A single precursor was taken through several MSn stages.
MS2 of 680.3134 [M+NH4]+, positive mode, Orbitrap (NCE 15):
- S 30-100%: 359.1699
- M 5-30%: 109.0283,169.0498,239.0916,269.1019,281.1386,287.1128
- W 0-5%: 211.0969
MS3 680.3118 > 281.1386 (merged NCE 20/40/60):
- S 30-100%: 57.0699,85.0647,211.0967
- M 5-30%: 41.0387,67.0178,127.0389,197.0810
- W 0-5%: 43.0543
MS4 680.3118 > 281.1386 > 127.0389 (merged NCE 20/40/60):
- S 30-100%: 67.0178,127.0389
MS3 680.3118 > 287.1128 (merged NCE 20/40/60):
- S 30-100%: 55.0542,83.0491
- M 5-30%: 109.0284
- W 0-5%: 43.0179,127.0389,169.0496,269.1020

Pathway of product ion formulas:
C30H50NO16+ -(C15H29NO11)-> C15H21O5+ -(C9H14O2)-> C6H7O3+
C30H50NO16+ -(C17H31NO9)-> C13H19O7+
- Suggest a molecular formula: C30H46O16
- Molecular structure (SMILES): CC=C(C)C(=O)OC1C(OC2(COC(=O)CC(C)C)OC(COC(=O)C(C)C)C(OC(C)=O)C2O)OC(COC(C)=O)C(O)C1O
